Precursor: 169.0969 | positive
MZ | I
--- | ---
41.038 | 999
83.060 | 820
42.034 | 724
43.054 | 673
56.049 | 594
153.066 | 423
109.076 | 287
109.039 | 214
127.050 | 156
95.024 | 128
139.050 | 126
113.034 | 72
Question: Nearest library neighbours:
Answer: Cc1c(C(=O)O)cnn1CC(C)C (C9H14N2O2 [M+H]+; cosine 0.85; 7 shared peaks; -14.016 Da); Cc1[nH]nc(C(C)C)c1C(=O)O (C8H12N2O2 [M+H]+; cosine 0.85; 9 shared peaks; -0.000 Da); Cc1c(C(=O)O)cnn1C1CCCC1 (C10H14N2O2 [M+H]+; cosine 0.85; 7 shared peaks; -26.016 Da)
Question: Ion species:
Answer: [M+H]+
Question: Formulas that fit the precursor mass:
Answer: C8H12N2O2 (-1.5 ppm)
Question: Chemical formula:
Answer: C8H12N2O2
Question: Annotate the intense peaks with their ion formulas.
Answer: 83.060 C4H7N2+, 43.054 C3H7+, 41.038 C3H5+
Question: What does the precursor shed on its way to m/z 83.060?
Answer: C4H6O2
Question: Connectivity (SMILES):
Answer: CC(C)c1cc(C(=O)O)n(C)n1
Question: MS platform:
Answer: Orbitrap ID-X
Question: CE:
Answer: NCE 60
